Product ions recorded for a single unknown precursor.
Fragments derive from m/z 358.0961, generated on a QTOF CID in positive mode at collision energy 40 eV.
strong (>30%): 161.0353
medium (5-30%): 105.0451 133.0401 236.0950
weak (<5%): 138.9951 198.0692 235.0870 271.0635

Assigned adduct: [M+H]+. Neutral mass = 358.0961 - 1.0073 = 357.0888 Da.
Formula: C18H16ClN3O3, +2.3 ppm, RDBE 12 (one of 103 candidates at 10 ppm).
Working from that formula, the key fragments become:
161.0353 C8H5N2O2+, loss of C10H12ClNO
133.0401 C7H5N2O+, loss of C11H12ClNO2
105.0451 C6H5N2+, loss of C12H12ClNO3
Substructures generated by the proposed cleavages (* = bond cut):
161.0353 *C(=O)c1ccc2[nH]c(=O)[nH]c2c1
133.0401 *c1ccc2[nH]c(=O)[nH]c2c1
This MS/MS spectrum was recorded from Clc1ccc(C2CN(C(=O)c3ccc4[nH]c(=O)[nH]c4c3)CCO2)cc1, which has the formula C18H16ClN3O3.
Other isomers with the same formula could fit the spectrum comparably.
